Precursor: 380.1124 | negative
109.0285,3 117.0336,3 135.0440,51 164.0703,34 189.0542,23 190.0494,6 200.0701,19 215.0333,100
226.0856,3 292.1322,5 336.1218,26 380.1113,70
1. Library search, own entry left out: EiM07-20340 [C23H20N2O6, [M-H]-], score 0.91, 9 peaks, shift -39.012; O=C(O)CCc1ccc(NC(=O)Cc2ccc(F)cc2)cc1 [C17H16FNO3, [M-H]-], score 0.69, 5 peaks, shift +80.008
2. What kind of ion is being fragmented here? [M-H]-
3. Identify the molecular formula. C21H19NO6
4. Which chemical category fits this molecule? Organic acids and derivatives > Carboxylic acids and derivatives
5. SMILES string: N(C(=O)Cc1c(C)c2ccc(O)cc2oc1=O)C(Cc1ccccc1)C(=O)O
6. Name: EiM07-28439
7. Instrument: Orbitrap ID-X
8. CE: 20% (normalized)
